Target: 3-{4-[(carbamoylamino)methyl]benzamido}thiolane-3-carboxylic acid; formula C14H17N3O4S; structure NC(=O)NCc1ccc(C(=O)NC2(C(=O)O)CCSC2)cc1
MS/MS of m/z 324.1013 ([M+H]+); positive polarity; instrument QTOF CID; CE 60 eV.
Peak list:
m/z, 相対強度, 帰属
77.0390, 236, C6H5+
79.0548, 75, C6H7+
89.0389, 622, C7H5+
104.0501, 579, C7H6N+
105.0339, 66, C7H5O+
106.0657, 109, C7H8N+
116.0502, 41, C8H6N+
132.0450, 1000, C8H6NO+
134.0611, 22, C8H8NO+
160.0413, 373, C6H10NO2S+
177.0665, 31, C9H9N2O2+
